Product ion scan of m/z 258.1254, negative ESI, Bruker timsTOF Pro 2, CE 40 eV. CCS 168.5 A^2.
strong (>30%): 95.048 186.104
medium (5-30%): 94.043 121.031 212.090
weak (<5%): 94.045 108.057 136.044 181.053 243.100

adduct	[M-H]-
neutral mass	259.1321
candidate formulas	C6H19ClFN7O (+1.2 ppm), C14H17N3O2 (+2.3 ppm), C9H17F4N3O (+7.3 ppm); 12 CHNOPSFCl formulas within 10 ppm
formula	C14H17N3O2
smiles	COCC(=O)Nc1cc(CCc2ccccc2)n[nH]1
